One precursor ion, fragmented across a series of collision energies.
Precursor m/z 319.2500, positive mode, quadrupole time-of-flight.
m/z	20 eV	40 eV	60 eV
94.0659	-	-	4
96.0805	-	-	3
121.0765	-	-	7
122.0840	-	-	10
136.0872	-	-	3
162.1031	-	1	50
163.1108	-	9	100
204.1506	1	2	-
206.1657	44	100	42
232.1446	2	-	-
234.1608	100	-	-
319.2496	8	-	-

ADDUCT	[M+H]+
FRAGMENTS	234.1608 C13H20N3O+, 206.1657 C12H20N3+, 162.1031 C9H12N3+
FORMULA	C18H30N4O
SMILES	Cc1nc(NC(C)C(=O)N2CCCCC2)nc(C)c1CC(C)C
